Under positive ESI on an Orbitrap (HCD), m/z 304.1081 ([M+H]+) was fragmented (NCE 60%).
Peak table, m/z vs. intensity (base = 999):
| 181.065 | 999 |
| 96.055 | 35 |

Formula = C18H13N3O2
Precursor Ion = C18H14N3O2+
Fragments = 181.065 C13H9O+; 96.055 C4H6N3+
Smiles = O=C(Nc1ncccn1)C1c2ccccc2Oc2ccccc21
